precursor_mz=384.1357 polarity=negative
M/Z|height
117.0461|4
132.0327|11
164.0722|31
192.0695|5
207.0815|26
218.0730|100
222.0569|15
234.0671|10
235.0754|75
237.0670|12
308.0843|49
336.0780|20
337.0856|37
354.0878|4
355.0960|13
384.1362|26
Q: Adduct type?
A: [M-H]-
Q: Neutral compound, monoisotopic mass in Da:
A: 385.1426
Q: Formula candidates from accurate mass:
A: C23H19N3O3 (+0.9 ppm), C17H20N7O2P (+3.5 ppm), C15H26ClF2N3O2S (+7.1 ppm); 107 CHNOPSFCl formulas within 10 ppm
Q: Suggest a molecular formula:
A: C23H19N3O3
Q: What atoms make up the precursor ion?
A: C23H18N3O3-
Q: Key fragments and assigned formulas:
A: 308.0843 C20H10N3O-; 218.0730 C14H8N3-; 164.0722 C9H10NO2-
Q: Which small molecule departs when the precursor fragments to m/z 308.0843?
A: C3H8O2
Q: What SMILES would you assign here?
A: CCOc1ccccc1C(=O)Nc1ccccc1-c1nc2ccccc2nc1O
Q: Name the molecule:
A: 2-ethoxy-N-[2-(3-hydroxyquinoxalin-2-yl)phenyl]benzamide
Q: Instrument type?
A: Bruker timsTOF Pro 2
Q: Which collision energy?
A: 40 eV
Q: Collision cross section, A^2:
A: 200.0
